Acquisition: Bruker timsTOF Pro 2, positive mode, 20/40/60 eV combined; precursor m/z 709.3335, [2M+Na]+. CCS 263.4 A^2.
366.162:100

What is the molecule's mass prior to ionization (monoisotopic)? 343.1718. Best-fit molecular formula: C19H25N3OS.
